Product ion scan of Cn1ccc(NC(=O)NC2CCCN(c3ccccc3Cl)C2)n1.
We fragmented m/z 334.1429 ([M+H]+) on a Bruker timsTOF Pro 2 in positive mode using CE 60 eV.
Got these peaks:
DOMINANT (30-100%): 111.0003 [C6H4Cl+] / 124.0513 [C5H6N3O+] / 138.0112 [C7H5ClN+] / 194.0740 [C11H13ClN+] | INTERMEDIATE (5-30%): 96.0564 [C4H6N3+] / 117.0579 [C8H7N+] / 118.0662 [C8H8N+] / 130.0662 [C9H8N+] / 140.0271 [C7H7ClN+] / 144.0811 [C10H10N+] / 152.0270 [C8H7ClN+] / 158.0975 [C11H12N+] / 164.0269 [C9H7ClN+] / 166.0424 [C9H9ClN+] | MINOR (0-5%): 81.0454 [C4H5N2+] / 98.0717 [C4H8N3+] / 143.0744 [C10H9N+] / 159.1042 [C11H13N+] / 178.0426 [C10H9ClN+] / 192.0581 [C11H11ClN+]
